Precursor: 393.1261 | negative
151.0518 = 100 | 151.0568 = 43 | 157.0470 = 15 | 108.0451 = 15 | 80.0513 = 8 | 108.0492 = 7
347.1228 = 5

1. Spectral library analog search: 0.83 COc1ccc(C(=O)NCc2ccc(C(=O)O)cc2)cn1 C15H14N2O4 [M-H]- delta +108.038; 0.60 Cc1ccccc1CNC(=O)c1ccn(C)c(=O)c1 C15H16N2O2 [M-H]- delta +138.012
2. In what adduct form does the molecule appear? [M+HCOO]-
3. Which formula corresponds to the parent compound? C18H18F2N2O3
4. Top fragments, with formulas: 347.1228 C18H17F2N2O3-; 157.0470 C8H7F2O-; 151.0568 C9H8FO-; 151.0518 C7H7N2O2-; 108.0451 C6H6NO-
5. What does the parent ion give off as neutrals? CH2O2 (formic acid from the adduct) to 347.1228
6. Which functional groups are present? amide; benzene ring; pyridine
7. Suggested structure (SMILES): Cn1ccc(C(=O)NC2CCCc3cc(OC(F)F)ccc32)cc1=O
8. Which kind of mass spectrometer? Bruker timsTOF Pro 2
9. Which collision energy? 40 eV
10. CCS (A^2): 191.6
